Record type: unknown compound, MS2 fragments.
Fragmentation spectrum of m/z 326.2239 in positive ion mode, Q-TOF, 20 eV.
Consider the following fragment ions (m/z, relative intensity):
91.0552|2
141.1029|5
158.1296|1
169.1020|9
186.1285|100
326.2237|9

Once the [M+H]+ adduct is accounted for, M = 326.2239 - 1.0073 = 325.2166 Da.
Accurate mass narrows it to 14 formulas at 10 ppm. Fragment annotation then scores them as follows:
C10H28FN9S -1.9 ppm, 85%
C20H27N3O +3.7 ppm, 98%
C10H25F2N9O +5.0 ppm, 98%
C13H24FN9 +8.5 ppm, 85%
Parsimony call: C20H27N3O (+3.7 ppm, RDBE 9) beats C10H25F2N9O, which covers the fragments equally but needs more heteroatom kinds.
The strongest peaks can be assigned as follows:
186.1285 C13H16N+, loss of C7H12N2O
169.1020 C13H13+, loss of C7H15N3O
141.1029 C7H13N2O+, loss of C13H15N
Portions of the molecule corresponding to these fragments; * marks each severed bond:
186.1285 *N1C2C=C(c3ccccc3)CC1CC2
169.1020 *C1C=C(c2ccccc2)CC(*)CC1
141.1029 *C(=O)NC1CCC(CN)C1
What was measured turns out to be NCC1CCC(NC(=O)N2C3C=C(c4ccccc4)CC2CC3)C1, i.e. C20H27N3O.
Can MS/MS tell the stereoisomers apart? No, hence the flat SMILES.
